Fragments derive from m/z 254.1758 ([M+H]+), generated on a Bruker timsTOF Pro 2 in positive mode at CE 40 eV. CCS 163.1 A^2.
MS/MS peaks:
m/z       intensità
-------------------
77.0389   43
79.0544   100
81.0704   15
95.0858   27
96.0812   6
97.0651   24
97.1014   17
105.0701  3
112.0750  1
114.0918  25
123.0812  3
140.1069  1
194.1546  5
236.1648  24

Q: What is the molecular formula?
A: C14H23NO3
Q: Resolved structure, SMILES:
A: C12CCC(CC1NC(=O)CC1CCCCC1O)O2
